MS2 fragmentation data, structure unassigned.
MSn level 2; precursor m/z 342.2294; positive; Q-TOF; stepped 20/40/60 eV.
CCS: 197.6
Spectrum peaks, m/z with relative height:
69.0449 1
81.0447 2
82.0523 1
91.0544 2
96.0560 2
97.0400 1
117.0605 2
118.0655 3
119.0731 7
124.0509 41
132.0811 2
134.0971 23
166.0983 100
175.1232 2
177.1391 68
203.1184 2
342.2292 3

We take [M+H]+, so the intact neutral weighs 342.2294 - 1.0073 = 341.2221 Da.
My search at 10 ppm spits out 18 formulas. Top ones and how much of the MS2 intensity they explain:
C19H27N5O +1.7 ppm, 99%
C16H28FN5O2 -1.7 ppm, 98%
C17H32N3O2P -3.2 ppm, 98%
C16H31N5OS -8.2 ppm, 99%
Candidate C19H27N5O preferred (+1.7 ppm, RDBE 9); candidates such as C16H31N5OS achieve the same coverage only with more heteroatom kinds.
Fragment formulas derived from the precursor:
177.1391 C11H17N2+, loss of C8H11N3O
166.0983 C8H12N3O+, loss of C11H16N2
134.0971 C9H12N+, loss of C10H16N4O
124.0509 C5H6N3O+, loss of C14H22N2
119.0731 C8H9N+, loss of C11H19N4O
118.0655 C8H8N+, loss of C11H20N4O
Structural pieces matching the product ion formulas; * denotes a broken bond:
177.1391 *N1CCN(c2ccccc2C)CC1
166.0983 *C(=O)Nc1cn(C)nc1C(C)C
124.0509 *C(=O)Nc1cn(C)nc1*
Name: N-[1-methyl-3-(propan-2-yl)-1H-pyrazol-4-yl]-4-(2-methylphenyl)piperazine-1-carboxamide; Formula: C19H27N5O; SMILES: CC(C)c1nn(C)cc1NC(=O)N1CCN(c2ccccc2C)CC1
